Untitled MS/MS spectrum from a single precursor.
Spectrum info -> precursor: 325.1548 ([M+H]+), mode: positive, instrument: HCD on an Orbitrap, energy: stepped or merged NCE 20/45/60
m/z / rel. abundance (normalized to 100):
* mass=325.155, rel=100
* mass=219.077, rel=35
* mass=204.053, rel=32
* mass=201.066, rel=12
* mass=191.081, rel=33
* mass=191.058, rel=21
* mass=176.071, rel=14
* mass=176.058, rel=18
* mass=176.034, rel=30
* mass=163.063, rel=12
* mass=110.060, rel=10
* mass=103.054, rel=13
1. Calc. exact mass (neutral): 324.1474
2. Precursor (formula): C19H21N2O3+
3. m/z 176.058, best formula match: C9H8N2O2+
4. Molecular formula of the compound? C19H20N2O3
5. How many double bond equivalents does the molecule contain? 11
6. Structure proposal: COc1ccc2c(c1OC)C(C)=NC(Cc1ccccc1)C(=O)N2
